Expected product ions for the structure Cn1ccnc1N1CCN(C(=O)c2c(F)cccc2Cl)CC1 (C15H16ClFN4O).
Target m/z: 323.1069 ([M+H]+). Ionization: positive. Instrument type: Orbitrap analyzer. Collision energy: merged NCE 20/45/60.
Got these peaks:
[323.107, 100] / [156.985, 93] / [124.087, 9] / [226.043, 7] / [200.027, 5] / [249.113, 3]
